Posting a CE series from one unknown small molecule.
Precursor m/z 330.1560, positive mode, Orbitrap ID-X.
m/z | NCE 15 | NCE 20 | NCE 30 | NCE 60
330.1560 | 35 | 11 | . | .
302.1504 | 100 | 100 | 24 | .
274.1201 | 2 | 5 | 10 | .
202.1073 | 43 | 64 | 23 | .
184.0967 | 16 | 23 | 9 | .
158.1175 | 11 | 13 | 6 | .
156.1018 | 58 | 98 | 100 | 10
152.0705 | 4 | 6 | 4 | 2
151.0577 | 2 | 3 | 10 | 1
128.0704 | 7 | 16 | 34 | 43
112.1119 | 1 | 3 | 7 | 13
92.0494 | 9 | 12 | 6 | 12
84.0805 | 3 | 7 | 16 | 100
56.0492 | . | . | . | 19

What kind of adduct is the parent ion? [M+H]+
List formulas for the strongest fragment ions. 184.0967 C9H14NO3+; 158.1175 C8H16NO2+; 128.0704 C6H10NO2+; 112.1119 C7H14N+; 92.0494 C6H6N+; 84.0805 C5H10N+; 56.0492 C3H6N+
Based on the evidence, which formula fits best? C16H19N5O3
Tentative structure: CCOC(=O)C1CCCN(C(=O)c2nnn(-c3ccccc3)n2)C1
